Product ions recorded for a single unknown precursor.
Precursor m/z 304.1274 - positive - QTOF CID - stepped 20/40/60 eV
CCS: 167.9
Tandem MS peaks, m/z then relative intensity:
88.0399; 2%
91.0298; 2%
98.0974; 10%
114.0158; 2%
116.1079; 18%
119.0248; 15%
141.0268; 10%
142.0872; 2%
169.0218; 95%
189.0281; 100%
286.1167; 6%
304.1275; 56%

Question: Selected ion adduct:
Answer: [M+H]+
Question: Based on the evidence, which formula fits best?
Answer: C13H16F3N3O2
Question: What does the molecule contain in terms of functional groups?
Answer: alcohol; urea; pyridine; trifluoromethyl
Question: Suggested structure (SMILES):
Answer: c1(C(F)(F)F)ccc(NC(=O)N2CCCC(O)CC2)cn1
